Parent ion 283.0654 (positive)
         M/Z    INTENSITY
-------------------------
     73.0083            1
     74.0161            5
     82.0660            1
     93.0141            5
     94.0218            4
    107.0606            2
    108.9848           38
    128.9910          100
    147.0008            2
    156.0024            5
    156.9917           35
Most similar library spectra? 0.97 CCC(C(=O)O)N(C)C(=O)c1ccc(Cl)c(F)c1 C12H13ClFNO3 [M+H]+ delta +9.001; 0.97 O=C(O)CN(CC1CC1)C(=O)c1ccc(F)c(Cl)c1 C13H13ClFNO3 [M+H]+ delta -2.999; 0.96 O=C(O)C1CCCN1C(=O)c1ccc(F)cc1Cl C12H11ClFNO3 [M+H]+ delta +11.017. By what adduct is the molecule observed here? [M+H]+. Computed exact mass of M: 282.0571. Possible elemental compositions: C13H12ClFN2O2 (+3.5 ppm), C11H8F2N4O3 (+5.9 ppm), C8H13Cl2FN6 (+6.5 ppm), C10H16ClFN2O2S (-8.4 ppm); 46 CHNOPSFCl formulas within 10 ppm. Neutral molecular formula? C13H12ClFN2O2. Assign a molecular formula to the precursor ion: C13H13ClFN2O2+. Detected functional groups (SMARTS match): amide; benzene ring; aryl fluoride; aryl chloride. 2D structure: Cc1noc(C)c1CNC(=O)c1ccc(Cl)c(F)c1. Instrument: Bruker timsTOF Pro 2. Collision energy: 60 eV. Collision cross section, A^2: 166.0.
